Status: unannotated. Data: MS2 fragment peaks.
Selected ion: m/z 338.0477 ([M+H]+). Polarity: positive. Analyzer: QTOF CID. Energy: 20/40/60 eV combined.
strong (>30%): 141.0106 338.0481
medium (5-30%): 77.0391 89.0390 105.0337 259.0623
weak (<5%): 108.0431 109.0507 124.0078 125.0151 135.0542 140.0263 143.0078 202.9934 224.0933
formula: C13H12ClN5O2S
name: N-[(3-chloro-4-methanesulfonylphenyl)methyl]-7H-purin-6-amine
smiles: CS(=O)(=O)c1ccc(CNc2ncnc3nc[nH]c23)cc1Cl
